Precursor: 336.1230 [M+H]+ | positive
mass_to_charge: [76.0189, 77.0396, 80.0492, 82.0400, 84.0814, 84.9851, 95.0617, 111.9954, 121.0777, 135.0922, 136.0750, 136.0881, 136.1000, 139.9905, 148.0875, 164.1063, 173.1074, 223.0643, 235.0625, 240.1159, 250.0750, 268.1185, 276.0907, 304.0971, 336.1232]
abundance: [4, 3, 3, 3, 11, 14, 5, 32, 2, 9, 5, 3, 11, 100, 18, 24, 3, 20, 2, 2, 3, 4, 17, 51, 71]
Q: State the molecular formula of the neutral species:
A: C15H18ClN5O2
Q: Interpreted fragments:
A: 304.0971 C14H15ClN5O+; 139.9905 C6H3ClNO+; 111.9954 C5H3ClN+
Q: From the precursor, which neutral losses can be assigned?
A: CH4O (methanol) to 304.0971
Q: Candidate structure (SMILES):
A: COCc1n[nH]c(C2CCCCN2C(=O)c2ccncc2Cl)n1
Q: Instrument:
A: Bruker timsTOF Pro 2
Q: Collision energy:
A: 20/40/60 eV combined
Q: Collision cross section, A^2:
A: 175.8
